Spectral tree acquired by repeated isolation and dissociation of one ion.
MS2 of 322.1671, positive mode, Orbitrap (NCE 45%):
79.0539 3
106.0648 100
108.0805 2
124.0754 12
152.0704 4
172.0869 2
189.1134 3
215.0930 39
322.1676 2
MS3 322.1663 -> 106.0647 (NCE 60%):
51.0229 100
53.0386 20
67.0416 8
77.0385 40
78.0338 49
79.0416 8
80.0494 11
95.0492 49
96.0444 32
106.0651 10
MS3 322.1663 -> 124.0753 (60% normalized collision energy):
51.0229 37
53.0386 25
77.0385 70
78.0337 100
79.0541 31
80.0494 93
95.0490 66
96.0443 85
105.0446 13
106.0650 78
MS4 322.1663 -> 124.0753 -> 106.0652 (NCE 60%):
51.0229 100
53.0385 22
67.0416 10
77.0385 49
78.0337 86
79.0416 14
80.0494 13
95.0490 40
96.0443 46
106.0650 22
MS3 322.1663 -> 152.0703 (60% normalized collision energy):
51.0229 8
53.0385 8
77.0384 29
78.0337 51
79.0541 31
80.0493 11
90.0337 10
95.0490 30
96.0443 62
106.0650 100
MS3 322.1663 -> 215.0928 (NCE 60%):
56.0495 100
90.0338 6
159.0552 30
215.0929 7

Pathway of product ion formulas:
C18H20N5O+ -(C11H12N4O)-> C7H8N+
C18H20N5O+ -(C7H9N)-> C11H11N4O+
{"adduct": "[M+H]+", "formula": "C18H19N5O", "smiles": "CCc1cccnc1C(=O)Nc1cccc(-c2nnc(C)n2C)c1"}
